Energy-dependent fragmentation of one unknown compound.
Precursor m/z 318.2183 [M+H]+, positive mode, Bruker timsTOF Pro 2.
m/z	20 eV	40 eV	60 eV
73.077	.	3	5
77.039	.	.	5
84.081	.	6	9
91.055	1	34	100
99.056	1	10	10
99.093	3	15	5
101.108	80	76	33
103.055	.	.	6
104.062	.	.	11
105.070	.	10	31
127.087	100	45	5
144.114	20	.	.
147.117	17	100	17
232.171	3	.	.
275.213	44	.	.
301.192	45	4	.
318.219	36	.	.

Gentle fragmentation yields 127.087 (C6H11N2O+) as the main ion, while stronger fragmentation makes 91.055 (C7H7+) the main ion.
1. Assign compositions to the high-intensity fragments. 301.192 C18H25N2O2+; 275.213 C17H27N2O+; 147.117 C11H15+; 144.114 C6H14N3O+; 127.087 C6H11N2O+; 105.070 C8H9+; 104.062 C8H8+; 101.108 C5H13N2+
2. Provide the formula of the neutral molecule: C18H27N3O2
3. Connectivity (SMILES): O=C(N)N1CCCN(C(=O)Cc2ccc(CCCC)cc2)CC1
